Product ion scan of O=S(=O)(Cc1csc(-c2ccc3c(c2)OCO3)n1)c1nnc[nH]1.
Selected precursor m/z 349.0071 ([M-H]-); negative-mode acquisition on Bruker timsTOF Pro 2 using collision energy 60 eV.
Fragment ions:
# Peak m/z,intensity %,annotation
67.0164,100,
66.0090,97,C2N3-
130.9795,48,
83.0123,22,
118.0294,21,
111.0015,7,
138.0133,7,
168.0558,3,
90.0337,3,
138.0096,3,
201.0032,3,C11H5O2S-
93.0337,2,C6H5O-
CCS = 192.0
